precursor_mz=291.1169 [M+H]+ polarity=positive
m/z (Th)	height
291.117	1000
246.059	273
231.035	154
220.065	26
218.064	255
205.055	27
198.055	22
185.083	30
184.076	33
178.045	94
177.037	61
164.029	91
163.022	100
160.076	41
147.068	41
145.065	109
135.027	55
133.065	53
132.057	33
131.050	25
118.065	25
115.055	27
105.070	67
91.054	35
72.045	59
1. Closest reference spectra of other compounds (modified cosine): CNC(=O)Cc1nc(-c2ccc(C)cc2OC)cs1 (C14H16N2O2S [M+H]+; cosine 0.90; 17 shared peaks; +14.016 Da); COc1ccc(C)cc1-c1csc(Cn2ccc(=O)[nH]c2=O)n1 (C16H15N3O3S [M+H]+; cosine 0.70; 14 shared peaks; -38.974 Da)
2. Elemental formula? C15H18N2O2S
3. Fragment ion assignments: 246.059 C13H12NO2S+, 231.035 C12H9NO2S+, 218.064 C12H12NOS+, 105.070 C8H9+, 91.054 C7H7+, 72.045 C3H6NO+
4. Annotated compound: 2-[4-(2-methoxy-5-methylphenyl)-1,3-thiazol-2-yl]-N,N-dimethylacetamide
5. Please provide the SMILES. COc1ccc(C)cc1-c1csc(CC(=O)N(C)C)n1
6. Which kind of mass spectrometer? Bruker timsTOF Pro 2
7. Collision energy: stepped 20/40/60 eV
8. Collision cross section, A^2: 165.9
